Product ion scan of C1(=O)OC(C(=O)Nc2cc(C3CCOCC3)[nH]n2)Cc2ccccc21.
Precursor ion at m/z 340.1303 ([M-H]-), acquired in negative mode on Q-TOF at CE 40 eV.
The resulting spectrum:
192.078 999 C9H10N3O2-
296.141 347 C17H18N3O2-
162.068 325 C8H8N3O-
166.099 276 C8H12N3O-
136.088 220 C7H10N3-
174.068 96 C9H8N3O-
120.021 45 C5H2N3O-
254.130 43 C15H16N3O-
148.088 40 C8H10N3-
103.056 26 C8H7-
266.130 24 C16H16N3O-
147.044 23 C9H7O2-
CCS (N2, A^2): 186.9
